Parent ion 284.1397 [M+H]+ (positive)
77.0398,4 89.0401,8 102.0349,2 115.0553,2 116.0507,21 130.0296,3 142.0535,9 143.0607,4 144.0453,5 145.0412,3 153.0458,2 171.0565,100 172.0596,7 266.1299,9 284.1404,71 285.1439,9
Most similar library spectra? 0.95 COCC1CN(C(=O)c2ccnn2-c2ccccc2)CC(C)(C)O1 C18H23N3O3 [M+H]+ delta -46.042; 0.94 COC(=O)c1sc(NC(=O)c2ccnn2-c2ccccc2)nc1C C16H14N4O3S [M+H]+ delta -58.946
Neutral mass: 283.1321
Molecular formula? C16H17N3O2
Rings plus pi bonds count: 10
Identified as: 5-(1-phenyl-1H-pyrazole-5-carbonyl)-5-azaspiro[2.4]heptan-7-ol
Structure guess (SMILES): O=C(c1ccnn1-c1ccccc1)N1CC(O)C2(CC2)C1
Instrument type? Bruker timsTOF Pro 2
CE: stepped 20/40/60 eV
CCS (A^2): 165.1
